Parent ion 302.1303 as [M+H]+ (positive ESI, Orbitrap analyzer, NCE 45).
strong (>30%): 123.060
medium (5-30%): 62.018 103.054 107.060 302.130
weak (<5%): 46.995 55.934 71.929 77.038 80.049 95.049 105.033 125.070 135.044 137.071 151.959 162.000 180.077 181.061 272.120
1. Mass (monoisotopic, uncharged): 301.1227
2. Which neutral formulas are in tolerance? C17H20NO2P (-0.5 ppm), C10H24ClN3O3S (+1.1 ppm), C16H16FN3O2 (+1.2 ppm); 17 CHNOPSFCl formulas within 5 ppm
3. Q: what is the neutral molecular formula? C16H16FN3O2
4. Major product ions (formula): 123.060 C8H8F+; 107.060 C6H7N2+; 103.054 C8H7+; 77.038 C6H5+
5. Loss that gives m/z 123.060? C8H9N3O2
6. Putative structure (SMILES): O=C(NCCc1ccc(F)cc1)c1cc2c(nn1)CCOC2
7. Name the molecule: N-[2-(4-fluorophenyl)ethyl]-5H,7H,8H-pyrano[4,3-c]pyridazine-3-carboxamide
